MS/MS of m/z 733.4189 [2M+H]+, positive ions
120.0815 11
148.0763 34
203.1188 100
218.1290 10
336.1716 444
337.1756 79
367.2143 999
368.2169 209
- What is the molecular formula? C21H26N4O2
- Which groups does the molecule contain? amide, benzene ring, pyridine, piperidine
- Structure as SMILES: C(=O)(NC)c1ccc(CNC(=O)c2ccc(N3CCC(C)CC3)nc2)cc1
- MS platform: Bruker timsTOF Pro 2
- Collision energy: 60 eV
- Collision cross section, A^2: 268.7
